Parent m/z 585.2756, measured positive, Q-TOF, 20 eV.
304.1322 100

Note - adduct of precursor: [2M+Na]+. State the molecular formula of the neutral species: C15H20FNO3. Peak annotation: 304.1322 C15H20FNNaO3+.
